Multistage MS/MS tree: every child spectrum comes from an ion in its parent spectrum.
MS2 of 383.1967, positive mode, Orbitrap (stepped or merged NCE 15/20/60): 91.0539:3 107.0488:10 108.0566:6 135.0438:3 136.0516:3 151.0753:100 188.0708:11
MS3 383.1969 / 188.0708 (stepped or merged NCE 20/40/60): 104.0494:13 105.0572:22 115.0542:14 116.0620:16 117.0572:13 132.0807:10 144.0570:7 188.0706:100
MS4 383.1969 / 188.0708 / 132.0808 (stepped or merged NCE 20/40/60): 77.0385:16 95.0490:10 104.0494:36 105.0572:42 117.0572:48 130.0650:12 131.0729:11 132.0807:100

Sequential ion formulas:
C22H27N2O4+, minus C11H17NO2 gives C11H10NO2+, minus C2O2 gives C9H10N+
- Precursor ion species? [M+H]+
- Give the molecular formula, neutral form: C22H26N2O4
- Best-matching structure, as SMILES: CCN(Cc1ccc(OC)c(OC)c1)C(=O)c1ccc2c(c1)CCCC(=O)N2
